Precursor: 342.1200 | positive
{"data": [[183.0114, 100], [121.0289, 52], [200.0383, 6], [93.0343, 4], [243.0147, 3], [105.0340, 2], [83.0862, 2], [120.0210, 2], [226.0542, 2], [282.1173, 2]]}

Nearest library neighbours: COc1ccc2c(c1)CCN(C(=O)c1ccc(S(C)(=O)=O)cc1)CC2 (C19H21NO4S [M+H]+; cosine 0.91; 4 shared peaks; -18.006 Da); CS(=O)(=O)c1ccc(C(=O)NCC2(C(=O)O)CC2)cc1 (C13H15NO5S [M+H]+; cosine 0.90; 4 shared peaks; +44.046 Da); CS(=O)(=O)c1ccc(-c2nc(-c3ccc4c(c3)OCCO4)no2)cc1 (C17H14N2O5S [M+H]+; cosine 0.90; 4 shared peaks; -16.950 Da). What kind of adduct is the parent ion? [M+H]+. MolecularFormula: C16H23NO3S2. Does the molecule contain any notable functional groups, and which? amide; sulfone; thioether; benzene ring. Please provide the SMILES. CCC1(CC)CN(C(=O)c2ccc(S(C)(=O)=O)cc2)CCS1. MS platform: Bruker timsTOF Pro 2. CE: 40 eV. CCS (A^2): 186.0.
